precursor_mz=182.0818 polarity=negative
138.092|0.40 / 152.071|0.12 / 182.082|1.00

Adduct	[M-H]-
Formula	C9H13NO3
Fragments	152.071 C8H10NO2-; 138.092 C8H12NO-
Smiles	O=C(O)C1CC(=O)N(CC2CC2)C1
Instrument	Orbitrap ID-X
Collision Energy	30% (normalized)
